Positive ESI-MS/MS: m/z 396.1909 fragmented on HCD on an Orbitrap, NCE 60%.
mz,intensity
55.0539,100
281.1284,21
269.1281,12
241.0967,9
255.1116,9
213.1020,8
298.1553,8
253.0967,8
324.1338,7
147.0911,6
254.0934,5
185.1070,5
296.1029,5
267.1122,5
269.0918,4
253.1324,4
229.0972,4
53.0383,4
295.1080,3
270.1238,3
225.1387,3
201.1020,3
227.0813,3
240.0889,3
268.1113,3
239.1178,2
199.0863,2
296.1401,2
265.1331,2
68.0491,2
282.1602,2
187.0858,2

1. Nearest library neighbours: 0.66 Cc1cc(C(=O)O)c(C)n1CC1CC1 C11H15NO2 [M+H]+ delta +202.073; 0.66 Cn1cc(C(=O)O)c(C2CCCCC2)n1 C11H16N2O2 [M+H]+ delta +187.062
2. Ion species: [M+H]+
3. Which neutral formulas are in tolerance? C18H29F3NO3P (-0.2 ppm), C16H34N3O2PS2 (+1.6 ppm), C22H25N3O4 (-2.2 ppm), C13H27FN7O4P (-2.5 ppm), C11H26F4N7O2P (+3.7 ppm); 39 CHNOPSFCl formulas within 5 ppm
4. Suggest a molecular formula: C22H25N3O4
5. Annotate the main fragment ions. 324.1338 C18H18N3O3+, 298.1553 C17H20N3O2+, 281.1284 C17H17N2O2+, 269.1281 C16H17N2O2+, 255.1116 C15H15N2O2+, 253.0967 C15H13N2O2+, 241.0967 C14H13N2O2+, 55.0539 C4H7+
6. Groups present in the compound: phenol, secondary amine, carbamate, benzene ring, pyridine, piperidine
7. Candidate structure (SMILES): O=C1Nc2nc(-c3c(O)cccc3OCC3CC3)cc(C3CCCNC3)c2CO1
